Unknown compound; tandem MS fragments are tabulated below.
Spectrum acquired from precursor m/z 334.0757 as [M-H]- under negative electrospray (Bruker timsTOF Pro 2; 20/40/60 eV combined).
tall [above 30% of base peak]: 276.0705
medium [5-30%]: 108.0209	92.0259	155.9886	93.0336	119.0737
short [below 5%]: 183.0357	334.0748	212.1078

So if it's [M-H]-, the molecule itself is 334.0757 + 1.0073 = 335.0830 Da.
Formula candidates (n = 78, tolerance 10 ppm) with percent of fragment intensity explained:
C16H17NO5S +0.7 ppm, 100%
C9H17N7O3S2 -1.4 ppm, 100%
C15H15FN3O3P -1.6 ppm, 100%
Fragments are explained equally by C16H17NO5S and C9H17N7O3S2; identified formula C16H17NO5S (+0.7 ppm, RDBE 9).
Product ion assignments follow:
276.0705 C14H14NO3S-, loss of C2H2O2
155.9886 C6H4O3S-, loss of C10H12NO2
119.0737 C8H9N-, loss of C8H7O5S
93.0336 C6H5O-, loss of C10H11NO4S
92.0259 C6H4O-, loss of C10H12NO4S
Possible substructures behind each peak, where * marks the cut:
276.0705 *Oc1ccc(S(=O)(=O)Nc2ccc(C)c(C)c2)cc1
155.9886 *Oc1ccc(S(*)(=O)=O)cc1
119.0737 *Nc1ccc(C)c(C)c1
93.0336 *Oc1ccc(*)cc1
This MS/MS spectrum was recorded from Cc1ccc(NS(=O)(=O)c2ccc(OCC(=O)O)cc2)cc1C, which has the formula C16H17NO5S.
